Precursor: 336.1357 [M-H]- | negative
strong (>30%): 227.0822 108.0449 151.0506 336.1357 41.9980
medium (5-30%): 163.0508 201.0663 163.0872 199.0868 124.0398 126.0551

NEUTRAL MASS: 337.1426
FORMULA: C19H19N3O3
DIAGNOSTIC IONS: 41.9980 = cyanate
GROUPS: amide; benzene ring; pyridine
SMILES: Cc1ccc(-c2nc(CCNC(=O)c3ccc(=O)n(C)c3)co2)cc1
INSTRUMENT: Orbitrap ID-X
COLLISION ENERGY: NCE 30%
